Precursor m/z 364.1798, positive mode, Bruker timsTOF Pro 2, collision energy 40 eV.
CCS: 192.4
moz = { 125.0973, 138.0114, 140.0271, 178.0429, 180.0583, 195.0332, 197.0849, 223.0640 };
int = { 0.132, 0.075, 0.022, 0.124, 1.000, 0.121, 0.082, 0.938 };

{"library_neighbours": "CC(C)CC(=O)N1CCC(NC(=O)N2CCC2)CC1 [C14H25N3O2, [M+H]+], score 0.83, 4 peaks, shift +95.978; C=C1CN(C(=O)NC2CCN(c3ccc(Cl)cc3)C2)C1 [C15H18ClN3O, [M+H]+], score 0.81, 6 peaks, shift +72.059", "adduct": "[M+H]+", "neutral_mass": "363.1714", "formula": "C19H26ClN3O2", "fragments": "223.0640 C11H12ClN2O+; 180.0583 C10H11ClN+; 125.0973 C8H13O+", "groups": "aniline nitrogen, urea, benzene ring, pyrrolidine, aryl chloride", "name": "1-[1-(3-chlorophenyl)pyrrolidin-3-yl]-3-{[2-(prop-1-en-2-yl)oxolan-3-yl]methyl}urea", "smiles": "C=C(C)C1OCCC1CNC(=O)NC1CCN(c2cccc(Cl)c2)C1"}
